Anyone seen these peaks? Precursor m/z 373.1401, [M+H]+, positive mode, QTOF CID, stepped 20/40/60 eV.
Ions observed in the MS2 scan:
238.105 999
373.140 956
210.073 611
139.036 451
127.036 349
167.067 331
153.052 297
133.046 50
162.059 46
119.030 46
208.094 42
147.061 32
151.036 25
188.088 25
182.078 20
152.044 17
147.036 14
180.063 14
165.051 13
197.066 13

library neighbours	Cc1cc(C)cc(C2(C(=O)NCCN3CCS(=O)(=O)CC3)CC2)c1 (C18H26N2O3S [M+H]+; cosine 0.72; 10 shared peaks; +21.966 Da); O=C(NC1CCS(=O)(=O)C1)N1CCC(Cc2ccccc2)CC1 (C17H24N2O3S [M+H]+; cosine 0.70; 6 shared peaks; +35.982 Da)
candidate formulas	C17H22F2N2O3S (+2.4 ppm), C11H25ClN6O4S (-4.9 ppm), C16H24N2O6S (-7.2 ppm); 108 CHNOPSFCl formulas within 10 ppm
formula	C17H22F2N2O3S
fragments	238.105 C13H14F2NO+; 210.073 C11H10F2NO+; 139.036 C8H5F2+
smiles	O=C(NCCN1CCS(=O)(=O)CC1)C1(c2ccc(F)cc2F)CCC1
